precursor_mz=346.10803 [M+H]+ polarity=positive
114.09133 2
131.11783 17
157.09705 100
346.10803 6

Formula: C15H21Cl2N3O2
Fragments: 157.09705 C7H13N2O2+; 131.11783 C6H15N2O+
Groups: tertiary amine, urea, benzene ring, morpholine, aryl chloride
Smiles: CN1CCOC(CNC(=O)NCCc2cc(Cl)cc(Cl)c2)C1
Instrument: Orbitrap ID-X
Collision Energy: NCE 20
